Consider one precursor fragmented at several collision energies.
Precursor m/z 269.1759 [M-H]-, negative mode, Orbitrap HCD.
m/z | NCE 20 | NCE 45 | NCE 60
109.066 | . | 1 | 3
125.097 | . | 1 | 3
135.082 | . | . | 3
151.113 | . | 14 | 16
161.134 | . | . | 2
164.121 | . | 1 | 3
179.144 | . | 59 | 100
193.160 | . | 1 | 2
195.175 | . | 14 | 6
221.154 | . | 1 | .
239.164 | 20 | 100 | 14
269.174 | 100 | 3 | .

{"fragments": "239.164 C14H23O3-, 195.175 C13H23O-, 179.144 C12H19O-, 151.113 C10H15O-", "formula": "C15H26O4", "smiles": "CC1CCC2C(C)(C)CC(C)(CO)C2(O)C1C(=O)O"}
